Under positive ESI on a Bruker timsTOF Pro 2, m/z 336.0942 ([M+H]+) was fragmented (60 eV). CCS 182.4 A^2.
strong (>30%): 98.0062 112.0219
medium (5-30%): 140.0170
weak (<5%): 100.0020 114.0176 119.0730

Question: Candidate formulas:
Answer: C16H18ClN3OS (+3.0 ppm), C16H15ClFN3O2 (+9.7 ppm), C11H20F3NO3S2 (+9.7 ppm); 82 CHNOPSFCl formulas within 10 ppm
Question: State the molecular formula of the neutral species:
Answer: C16H18ClN3OS
Question: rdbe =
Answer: 9
Question: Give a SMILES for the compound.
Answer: O=C(CCc1nccs1)N1CCN(c2ccc(Cl)cc2)CC1
